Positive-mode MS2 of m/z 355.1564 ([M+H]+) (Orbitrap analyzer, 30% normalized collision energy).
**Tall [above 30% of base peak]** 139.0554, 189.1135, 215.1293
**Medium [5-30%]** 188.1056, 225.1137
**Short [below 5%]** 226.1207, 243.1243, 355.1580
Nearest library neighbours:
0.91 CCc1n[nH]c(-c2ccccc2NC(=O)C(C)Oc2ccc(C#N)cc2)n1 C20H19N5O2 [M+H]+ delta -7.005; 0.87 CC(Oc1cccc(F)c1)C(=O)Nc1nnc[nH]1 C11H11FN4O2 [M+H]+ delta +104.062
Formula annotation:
C19H19FN4O2
Give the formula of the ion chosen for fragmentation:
C19H20FN4O2+
Determine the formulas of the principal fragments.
243.1243 C13H15N4O+, 225.1137 C13H13N4+, 215.1293 C12H15N4+, 189.1135 C10H13N4+, 188.1056 C10H12N4+, 139.0554 C8H8FO+
Tentative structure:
CCc1nc(-c2ccccc2NC(=O)C(C)Oc2ccccc2F)n[nH]1
